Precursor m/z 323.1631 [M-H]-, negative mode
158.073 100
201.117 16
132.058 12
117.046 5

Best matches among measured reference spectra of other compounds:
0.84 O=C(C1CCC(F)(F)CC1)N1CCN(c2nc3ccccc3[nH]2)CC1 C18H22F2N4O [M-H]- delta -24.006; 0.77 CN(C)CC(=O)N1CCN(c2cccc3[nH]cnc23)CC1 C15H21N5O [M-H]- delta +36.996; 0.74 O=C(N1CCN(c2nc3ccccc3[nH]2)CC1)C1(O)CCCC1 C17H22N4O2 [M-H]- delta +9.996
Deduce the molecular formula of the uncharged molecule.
C17H20N6O
Write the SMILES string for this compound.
O=C(CCn1cccn1)N1CCN(c2nc3ccccc3[nH]2)CC1
Instrument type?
Bruker timsTOF Pro 2
Collision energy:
40 eV
CCS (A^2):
192.2
